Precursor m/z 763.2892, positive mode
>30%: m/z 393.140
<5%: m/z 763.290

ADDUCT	[2M+Na]+
FORMULA	C18H21F3N2O3
INSTRUMENT	Bruker timsTOF Pro 2
COLLISION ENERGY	20 eV
CCS	266.6
